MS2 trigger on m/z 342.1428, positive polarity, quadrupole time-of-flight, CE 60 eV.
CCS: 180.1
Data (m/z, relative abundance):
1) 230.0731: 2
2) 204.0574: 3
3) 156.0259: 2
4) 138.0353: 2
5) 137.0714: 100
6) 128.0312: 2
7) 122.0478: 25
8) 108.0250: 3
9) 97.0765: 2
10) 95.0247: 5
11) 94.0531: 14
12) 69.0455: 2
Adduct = [M+H]+
Candidate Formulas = C17H22F2NO2P (-0.3 ppm), C16H18F3N3O2 (+1.2 ppm), C12H28N3O2PS2 (-1.6 ppm), C13H20ClN7O2 (-3.5 ppm), C15H23ClF3NO2 (-4.2 ppm); 58 CHNOPSFCl formulas within 10 ppm
Formula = C16H18F3N3O2
Precursor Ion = C16H19F3N3O2+
Groups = amide, benzene ring, pyrazole, aryl fluoride
Smiles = CCn1nc(C(C)C)cc1C(=O)Nc1ccc(F)cc1OC(F)F
